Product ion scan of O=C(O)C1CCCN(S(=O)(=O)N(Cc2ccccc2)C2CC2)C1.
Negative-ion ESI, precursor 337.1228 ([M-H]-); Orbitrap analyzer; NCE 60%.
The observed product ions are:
63.9619;999, 64.9697;726, 148.0432;148, 88.9935;20
